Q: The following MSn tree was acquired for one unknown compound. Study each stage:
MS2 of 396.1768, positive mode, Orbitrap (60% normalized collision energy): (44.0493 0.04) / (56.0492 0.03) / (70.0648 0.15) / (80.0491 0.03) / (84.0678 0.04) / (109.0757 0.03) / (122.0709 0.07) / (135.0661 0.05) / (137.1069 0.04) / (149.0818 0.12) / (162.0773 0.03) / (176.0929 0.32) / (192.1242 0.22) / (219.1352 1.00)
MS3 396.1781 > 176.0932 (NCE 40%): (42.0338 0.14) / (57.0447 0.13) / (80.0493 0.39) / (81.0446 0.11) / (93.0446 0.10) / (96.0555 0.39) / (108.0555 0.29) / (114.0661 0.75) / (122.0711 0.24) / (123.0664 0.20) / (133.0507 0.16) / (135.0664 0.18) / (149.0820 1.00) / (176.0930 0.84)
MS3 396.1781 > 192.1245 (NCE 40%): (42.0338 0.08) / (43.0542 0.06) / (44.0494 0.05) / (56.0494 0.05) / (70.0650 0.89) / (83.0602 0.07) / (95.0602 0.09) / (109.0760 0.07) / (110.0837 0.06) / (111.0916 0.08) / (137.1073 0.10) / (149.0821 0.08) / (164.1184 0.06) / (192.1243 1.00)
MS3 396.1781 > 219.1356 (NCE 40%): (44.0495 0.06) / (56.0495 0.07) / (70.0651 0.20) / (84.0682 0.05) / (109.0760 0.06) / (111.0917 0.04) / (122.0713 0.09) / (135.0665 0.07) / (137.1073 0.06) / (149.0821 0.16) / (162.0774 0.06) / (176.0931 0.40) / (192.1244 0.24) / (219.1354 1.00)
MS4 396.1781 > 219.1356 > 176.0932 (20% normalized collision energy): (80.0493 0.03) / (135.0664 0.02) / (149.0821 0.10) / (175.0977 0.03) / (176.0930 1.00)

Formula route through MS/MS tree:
C19H22N7O3+ -(C11H12N2O3)-> C8H10N5+
C19H22N7O3+ -(C10H8N2O3)-> C9H14N5+
C19H22N7O3+ -(C9H7NO3)-> C10H15N6+ -(C2H5N)-> C8H10N5+
1. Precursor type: [M+H]+
2. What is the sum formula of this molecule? C19H21N7O3
3. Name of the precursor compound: N-(2,3-DIHYDRO-1,4-BENZODIOXIN-6-YL)-4-{3-METHYL-[1,2,4]TRIAZOLO[4,3-B]PYRIDAZIN-7-YL}PIPERAZINE-1-CARBOXAMIDE
4. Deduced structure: Cc1nnc2cc(N3CCN(C(=O)Nc4ccc5c(c4)OCCO5)CC3)cnn12
